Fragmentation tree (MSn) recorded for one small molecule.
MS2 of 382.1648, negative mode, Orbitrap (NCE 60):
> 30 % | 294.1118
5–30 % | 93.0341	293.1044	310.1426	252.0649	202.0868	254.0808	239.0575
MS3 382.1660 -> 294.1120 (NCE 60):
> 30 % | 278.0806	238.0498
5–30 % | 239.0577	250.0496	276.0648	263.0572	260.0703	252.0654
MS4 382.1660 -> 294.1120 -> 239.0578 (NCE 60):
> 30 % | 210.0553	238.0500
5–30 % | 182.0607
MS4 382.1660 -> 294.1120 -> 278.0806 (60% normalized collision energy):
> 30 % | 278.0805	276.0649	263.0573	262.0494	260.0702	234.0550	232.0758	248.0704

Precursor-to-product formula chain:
C22H24NO5- -(C4H8O2)-> C18H16NO3- -(C4H7)-> C14H9NO3-
C22H24NO5- -(C4H8O2)-> C18H16NO3- -(CH4)-> C17H12NO3-
Which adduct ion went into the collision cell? [M-H]-. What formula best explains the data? C22H25NO5. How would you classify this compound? Phenylquinolines. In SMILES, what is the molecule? COc1ccc(C2(O)c3c(ccc(CC=C(C)C)c3O)NC(=O)C2OC)cc1. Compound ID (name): peniprequinolone.
